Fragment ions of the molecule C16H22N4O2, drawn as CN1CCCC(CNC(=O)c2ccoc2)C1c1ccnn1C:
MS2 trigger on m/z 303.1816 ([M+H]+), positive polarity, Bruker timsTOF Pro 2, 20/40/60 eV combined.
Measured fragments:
Mz 272.140 Int 1000
Mz 95.013 Int 775
Mz 110.097 Int 740
Mz 303.183 Int 566
Mz 192.150 Int 317
Mz 149.108 Int 145
Mz 95.061 Int 136
Mz 180.150 Int 129
